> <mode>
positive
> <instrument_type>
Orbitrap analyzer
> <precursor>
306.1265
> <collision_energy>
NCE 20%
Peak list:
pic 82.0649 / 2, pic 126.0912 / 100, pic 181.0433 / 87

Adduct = [M+H]+
Formula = C15H19N3O2S
Groups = amide; methoxy; secondary amine; benzene ring; piperidine; thiazole
Smiles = COc1ccc2nc(NC(=O)CC3CCNCC3)sc2c1
Name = N-(6-methoxy-1,3-benzothiazol-2-yl)-2-(piperidin-4-yl)acetamide
